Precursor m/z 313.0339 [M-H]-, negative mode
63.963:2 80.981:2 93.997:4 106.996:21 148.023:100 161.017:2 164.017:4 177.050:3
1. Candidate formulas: C15H5F3N4O (-1.2 ppm), C12H14N2O4S2 (+5.3 ppm), C13H10F3N2O2P (-6.4 ppm); 82 CHNOPSFCl formulas within 10 ppm
2. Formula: C12H14N2O4S2
3. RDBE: 7
4. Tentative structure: Cc1nc2ccc(S(=O)(=O)N(C)C(C)C(=O)O)cc2s1
5. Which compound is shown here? 2-(N-methyl-2-methyl-1,3-benzothiazole-6-sulfonamido)propanoic acid
6. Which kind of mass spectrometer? Bruker timsTOF Pro 2
7. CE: 60 eV
8. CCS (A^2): 170.8
